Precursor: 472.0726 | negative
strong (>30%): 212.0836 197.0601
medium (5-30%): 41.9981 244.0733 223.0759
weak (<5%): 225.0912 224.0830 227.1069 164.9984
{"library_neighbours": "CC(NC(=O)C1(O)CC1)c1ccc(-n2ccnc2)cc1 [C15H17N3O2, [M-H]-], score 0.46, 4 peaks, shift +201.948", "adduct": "[M-H]-", "neutral_mass": "473.0797", "candidate_formulas": "C24H21Cl2NO5 (+0.4 ppm), C15H17ClFN9O4S (+0.4 ppm), C25H25Cl2NS2 (-1.4 ppm), C11H24ClF3N7O2PS2 (-2.6 ppm); 198 CHNOPSFCl formulas within 5 ppm", "formula": "C24H21Cl2NO5", "smiles": "COc1cccc(OC)c1-c1ccc(CC(NC(=O)c2c(Cl)cccc2Cl)C(=O)O)cc1", "instrument": "Orbitrap ID-X", "collision_energy": "NCE 60"}
